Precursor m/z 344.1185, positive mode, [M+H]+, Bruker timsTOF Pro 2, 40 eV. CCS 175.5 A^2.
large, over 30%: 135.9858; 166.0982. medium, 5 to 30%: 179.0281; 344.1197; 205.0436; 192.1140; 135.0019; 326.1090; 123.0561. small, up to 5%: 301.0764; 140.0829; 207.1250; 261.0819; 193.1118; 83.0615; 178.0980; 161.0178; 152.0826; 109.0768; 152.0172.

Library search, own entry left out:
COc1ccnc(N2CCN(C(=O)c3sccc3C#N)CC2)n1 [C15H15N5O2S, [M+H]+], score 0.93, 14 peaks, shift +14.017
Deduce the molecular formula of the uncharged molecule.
C16H17N5O2S
What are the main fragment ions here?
326.1090 C16H16N5OS+; 205.0436 C10H9N2OS+; 192.1140 C10H14N3O+; 179.0281 C8H7N2OS+; 166.0982 C8H12N3O+; 135.9858 C6H2NOS+; 135.0019 C6H3N2S+; 123.0561 C6H7N2O+
Structure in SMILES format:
COc1cc(C)nc(N2CCN(C(=O)c3sccc3C#N)CC2)n1
